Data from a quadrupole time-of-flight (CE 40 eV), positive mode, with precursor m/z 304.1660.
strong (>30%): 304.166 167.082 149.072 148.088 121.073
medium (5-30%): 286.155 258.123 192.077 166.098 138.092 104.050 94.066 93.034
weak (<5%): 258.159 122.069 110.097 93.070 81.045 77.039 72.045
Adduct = [M+H]+
Neutral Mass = 303.1583
Precursor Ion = C16H22N3O3+
Fragments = 192.077 C9H10N3O2+; 149.072 C8H9N2O+; 148.088 C8H10N3+
Formula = C16H21N3O3
Rdbe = 8
Groups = carboxylic acid; amide; imidazole
Smiles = O=C(NC1C2CCC(C2)C1C(=O)O)C1CCn2cncc2C1
